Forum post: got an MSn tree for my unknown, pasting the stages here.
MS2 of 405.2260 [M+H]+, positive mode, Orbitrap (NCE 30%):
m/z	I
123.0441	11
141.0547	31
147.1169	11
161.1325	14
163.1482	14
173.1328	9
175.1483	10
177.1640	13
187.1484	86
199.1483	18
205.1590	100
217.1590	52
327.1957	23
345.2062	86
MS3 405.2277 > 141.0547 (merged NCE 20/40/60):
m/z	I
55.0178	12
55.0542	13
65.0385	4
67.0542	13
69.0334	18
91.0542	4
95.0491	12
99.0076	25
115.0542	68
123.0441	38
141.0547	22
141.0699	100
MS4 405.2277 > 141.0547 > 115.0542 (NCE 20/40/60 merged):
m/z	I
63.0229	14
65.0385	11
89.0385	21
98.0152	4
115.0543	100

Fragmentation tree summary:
C23H33O6+ -(C16H24O3)-> C7H9O3+
Formula: C23H32O6
Class: Naphthopyrans
Smiles: CC(=O)OC1CC(=O)C2(C)C3CC4=C(OC(C)CC4=O)OC3(C)CCC2C1(C)C
